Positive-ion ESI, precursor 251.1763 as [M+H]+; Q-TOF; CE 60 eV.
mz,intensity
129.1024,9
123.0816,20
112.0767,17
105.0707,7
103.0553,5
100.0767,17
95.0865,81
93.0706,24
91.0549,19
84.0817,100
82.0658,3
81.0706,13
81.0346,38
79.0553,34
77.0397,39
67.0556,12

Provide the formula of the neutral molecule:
C14H22N2O2
Putative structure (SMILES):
NC(=O)C1CCCN(C(=O)C=C2CCCCC2)C1
What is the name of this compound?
1-(2-cyclohexylideneacetyl)piperidine-3-carboxamide
